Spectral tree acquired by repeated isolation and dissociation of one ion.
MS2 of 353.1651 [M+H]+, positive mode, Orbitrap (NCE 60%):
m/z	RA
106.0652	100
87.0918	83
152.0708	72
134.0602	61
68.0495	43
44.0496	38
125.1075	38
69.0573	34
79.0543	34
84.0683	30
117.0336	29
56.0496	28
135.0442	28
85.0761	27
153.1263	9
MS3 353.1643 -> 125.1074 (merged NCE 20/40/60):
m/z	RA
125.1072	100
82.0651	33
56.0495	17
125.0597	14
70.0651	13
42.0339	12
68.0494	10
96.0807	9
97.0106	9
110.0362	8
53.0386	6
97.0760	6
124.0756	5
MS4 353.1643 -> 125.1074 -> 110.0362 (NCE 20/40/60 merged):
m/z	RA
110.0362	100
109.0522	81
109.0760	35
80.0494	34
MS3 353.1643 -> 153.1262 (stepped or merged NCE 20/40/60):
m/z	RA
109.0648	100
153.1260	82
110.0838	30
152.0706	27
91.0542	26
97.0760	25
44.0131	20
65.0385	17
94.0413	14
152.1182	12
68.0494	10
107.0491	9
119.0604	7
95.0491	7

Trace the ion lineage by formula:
C16H25N4O3S+ -(C9H12N2O3S)-> C7H13N2+
C16H25N4O3S+ -(C8H10NO3S)-> C8H15N3+
Formula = C16H24N4O3S
Smiles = Cc1ccc(S(=O)(=O)N2CCC(N3CCNCC3)C2)cc1C(N)=O
